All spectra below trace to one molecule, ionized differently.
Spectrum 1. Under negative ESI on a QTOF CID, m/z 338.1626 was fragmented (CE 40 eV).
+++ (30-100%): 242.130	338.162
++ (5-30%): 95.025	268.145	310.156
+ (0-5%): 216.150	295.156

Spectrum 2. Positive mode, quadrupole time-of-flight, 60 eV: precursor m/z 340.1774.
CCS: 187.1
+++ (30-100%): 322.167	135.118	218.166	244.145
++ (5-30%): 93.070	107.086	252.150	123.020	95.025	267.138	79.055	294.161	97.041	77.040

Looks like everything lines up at 339.1699 from 338.1626 as [M-H]-; 339.1701 from 340.1774 as [M+H]+ neutral.
{"formula": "C18H21N5O2", "fragments": "from the [M-H]- precursor, 242.130 C14H16N3O-, 95.025 C4H3N2O-", "smiles": "O=C(Nc1cc(C23CC4CC(CC(C4)C2)C3)[nH]n1)c1ccc(=O)[nH]n1"}
